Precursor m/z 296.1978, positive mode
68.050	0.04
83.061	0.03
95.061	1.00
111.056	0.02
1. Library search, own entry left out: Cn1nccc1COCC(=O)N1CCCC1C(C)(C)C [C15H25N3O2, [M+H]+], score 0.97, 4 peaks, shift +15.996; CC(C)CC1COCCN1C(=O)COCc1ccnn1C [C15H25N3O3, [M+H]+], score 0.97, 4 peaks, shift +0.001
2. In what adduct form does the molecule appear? [M+H]+
3. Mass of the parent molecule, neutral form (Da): 295.1896
4. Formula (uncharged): C15H25N3O3
5. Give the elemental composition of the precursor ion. C15H26N3O3+
6. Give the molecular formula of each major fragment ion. 95.061 C5H7N2+, 83.061 C4H7N2+, 68.050 C4H6N+
7. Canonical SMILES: CCOCC1CCCCN1C(=O)COCc1ccnn1C
8. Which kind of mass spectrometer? Bruker timsTOF Pro 2
9. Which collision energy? 60 eV
10. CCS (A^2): 171.8
